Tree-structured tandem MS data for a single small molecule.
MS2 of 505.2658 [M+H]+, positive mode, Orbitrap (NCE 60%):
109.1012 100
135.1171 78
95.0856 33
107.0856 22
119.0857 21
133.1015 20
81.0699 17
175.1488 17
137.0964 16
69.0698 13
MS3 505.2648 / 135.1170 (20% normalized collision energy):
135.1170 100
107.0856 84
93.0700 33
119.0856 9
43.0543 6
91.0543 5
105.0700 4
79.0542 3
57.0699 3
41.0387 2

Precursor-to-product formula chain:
C24H41O11+, minus C14H26O11 gives C10H15+
formula	C24H40O11
smiles	OC1C(O)C(COC2OCC(O)C(O)C2O)OC(OC(C)CCC2C(C)=CC(=O)CC2(C)C)C1O
name	2-Cyclohexen-1-one, 3,5,5-trimethyl-4-(3-((6-O-beta-D-xylopyranosyl-beta-D-glucopyranosyl)oxy)butyl)-
